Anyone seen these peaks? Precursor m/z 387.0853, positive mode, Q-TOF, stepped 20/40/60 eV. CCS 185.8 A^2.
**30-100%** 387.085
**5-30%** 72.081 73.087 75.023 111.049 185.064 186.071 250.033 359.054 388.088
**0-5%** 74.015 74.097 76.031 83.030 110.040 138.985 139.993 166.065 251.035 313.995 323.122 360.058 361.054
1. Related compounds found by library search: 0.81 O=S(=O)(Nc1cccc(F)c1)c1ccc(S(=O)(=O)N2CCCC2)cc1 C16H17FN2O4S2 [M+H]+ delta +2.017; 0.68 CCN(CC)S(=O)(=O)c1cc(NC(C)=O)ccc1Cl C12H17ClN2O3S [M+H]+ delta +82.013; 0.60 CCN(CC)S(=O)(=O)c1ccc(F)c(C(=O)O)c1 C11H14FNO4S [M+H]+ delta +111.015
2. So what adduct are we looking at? [M+H]+
3. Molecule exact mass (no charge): 386.0770
4. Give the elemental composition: C16H19FN2O4S2
5. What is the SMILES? c1(F)cccc(NS(=O)(=O)c2ccc(S(=O)(=O)N(CC)CC)cc2)c1
